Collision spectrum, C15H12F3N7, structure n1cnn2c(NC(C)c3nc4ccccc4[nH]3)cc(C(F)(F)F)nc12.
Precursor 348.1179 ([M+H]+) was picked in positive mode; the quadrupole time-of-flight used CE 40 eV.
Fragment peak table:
92.050 (6)
145.077 (100) [C9H9N2+]
204.050 (6) [C6H5F3N5+]
Collision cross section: 181.0
